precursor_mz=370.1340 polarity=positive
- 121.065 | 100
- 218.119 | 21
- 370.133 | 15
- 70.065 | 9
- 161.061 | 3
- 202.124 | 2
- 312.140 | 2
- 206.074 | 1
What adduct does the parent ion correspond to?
[M+H]+
Candidate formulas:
C18H19N5O2S (+2.1 ppm), C12H21F2N5O4S (-4.1 ppm), C10H18ClF2N9O2 (+7.4 ppm); 94 CHNOPSFCl formulas within 10 ppm
Provide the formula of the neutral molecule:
C18H19N5O2S
Structure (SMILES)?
COc1ccc(CN(C(=O)Cn2nnc(-c3cccs3)n2)C2CC2)cc1
Instrument:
Bruker timsTOF Pro 2
Energy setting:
20 eV
CCS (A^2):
193.9
